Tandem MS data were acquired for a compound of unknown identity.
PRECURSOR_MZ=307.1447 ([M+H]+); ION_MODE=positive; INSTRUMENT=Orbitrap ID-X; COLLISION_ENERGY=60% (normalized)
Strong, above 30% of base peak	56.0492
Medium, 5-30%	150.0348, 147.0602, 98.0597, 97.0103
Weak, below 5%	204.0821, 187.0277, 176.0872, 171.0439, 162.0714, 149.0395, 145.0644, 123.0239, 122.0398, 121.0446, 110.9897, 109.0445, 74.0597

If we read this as [M+H]+, the neutral should be 307.1447 - 1.0073 = 306.1374 Da.
Mass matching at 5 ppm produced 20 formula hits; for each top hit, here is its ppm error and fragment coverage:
C16H19FN2O3 -1.8 ppm, 94%
C9H16F2N8O2 +3.3 ppm, 82%
C9H19FN8OS -4.0 ppm, 80%
C11H22N4O4S +4.1 ppm, 87%
Under C16H19FN2O3, m/z 147.0602 reads as C10H8F+; under C11H22N4O4S it has no valid formula.
Given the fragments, C16H19FN2O3 is the most plausible formula (-1.8 ppm; RDBE 8).
Peak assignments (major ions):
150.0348 C8H5FNO+, loss of C8H15NO2
147.0602 C10H8F+, loss of C6H12N2O3
122.0398 C7H5FN+, loss of C9H15NO3
98.0597 C5H8NO+, loss of C11H12FNO2
Fragment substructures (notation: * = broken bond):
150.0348 *C(=O)NC(*)c1ccccc1F
122.0398 *NC(*)c1ccccc1F
Our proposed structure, CC1=C(C(=O)OC(C)C)C(c2ccccc2F)NC(=O)N1C, matches the formula C16H19FN2O3.
